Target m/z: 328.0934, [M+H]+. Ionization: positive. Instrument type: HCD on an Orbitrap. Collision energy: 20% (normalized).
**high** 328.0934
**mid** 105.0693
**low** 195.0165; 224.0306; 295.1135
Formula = C17H17N3S2
Fragments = 224.0306 C9H10N3S2+, 105.0693 C8H9+
Smiles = Cc1nc(C)c(-c2ccc(SCc3ccccc3C)nn2)s1
